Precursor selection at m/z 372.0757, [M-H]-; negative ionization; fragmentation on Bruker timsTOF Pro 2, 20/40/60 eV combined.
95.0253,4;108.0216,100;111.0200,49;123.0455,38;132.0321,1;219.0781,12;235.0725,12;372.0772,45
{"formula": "C18H16ClN3O4", "fragments": "123.0455 C7H7O2-", "smiles": "COc1ccccc1OC(C)C(=O)Nc1nonc1-c1ccc(Cl)cc1"}
